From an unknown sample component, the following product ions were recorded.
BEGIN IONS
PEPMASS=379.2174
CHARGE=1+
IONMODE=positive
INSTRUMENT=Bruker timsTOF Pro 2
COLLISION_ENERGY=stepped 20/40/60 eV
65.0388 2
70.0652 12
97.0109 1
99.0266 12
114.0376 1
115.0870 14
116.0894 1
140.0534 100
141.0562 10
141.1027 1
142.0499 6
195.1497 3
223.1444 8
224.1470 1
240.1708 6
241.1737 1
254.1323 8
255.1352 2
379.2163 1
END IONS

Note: [M+H]+ assumed; M = 379.2174 - 1.0073 = 378.2101 Da.
Mass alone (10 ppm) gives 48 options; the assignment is C19H30N4O2S, error +3.1 ppm, RDBE 7.
Main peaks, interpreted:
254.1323 C12H20N3OS+, loss of C7H11NO
223.1444 C12H19N2O2+, loss of C7H12N2S
140.0534 C7H10NS+, loss of C12H21N3O2
115.0870 C5H11N2O+, loss of C14H20N2OS
70.0652 C4H8N+, loss of C15H23N3O2S; pyrrolinium (proline/pyrrolidine immonium)
Bond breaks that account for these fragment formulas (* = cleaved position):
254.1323 *N1CCCC1C(=O)NC(C)c1sc(C)nc1C
223.1444 *C(=O)C1CCCN1C(=O)NC1CCCCC1
140.0534 *C(C)c1sc(C)nc1C
70.0652 *C1CCCN1*
What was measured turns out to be Cc1nc(C)c(C(C)NC(=O)C2CCCN2C(=O)NC2CCCCC2)s1, i.e. C19H30N4O2S.
